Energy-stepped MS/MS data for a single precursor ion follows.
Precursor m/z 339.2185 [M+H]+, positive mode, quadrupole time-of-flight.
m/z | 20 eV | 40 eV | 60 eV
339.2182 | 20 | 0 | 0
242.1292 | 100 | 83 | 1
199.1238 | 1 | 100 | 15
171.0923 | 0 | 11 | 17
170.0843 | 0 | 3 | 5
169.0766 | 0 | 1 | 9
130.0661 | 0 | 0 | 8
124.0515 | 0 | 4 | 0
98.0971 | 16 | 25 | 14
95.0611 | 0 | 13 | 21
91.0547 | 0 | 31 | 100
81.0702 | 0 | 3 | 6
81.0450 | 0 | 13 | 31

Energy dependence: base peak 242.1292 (C14H16N3O+) at low CE -> 91.0547 (C7H7+) at high CE.
{"fragments": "242.1292 C14H16N3O+, 199.1238 C13H15N2+, 98.0971 C6H12N+, 95.0611 C5H7N2+, 91.0547 C7H7+, 81.0450 C4H5N2+", "formula": "C20H26N4O", "smiles": "O=C(NCc1nccn1CCCc1ccccc1)N1CC2CCC1C2", "name": "N-{[1-(3-phenylpropyl)-1H-imidazol-2-yl]methyl}-2-azabicyclo[2.2.1]heptane-2-carboxamide"}
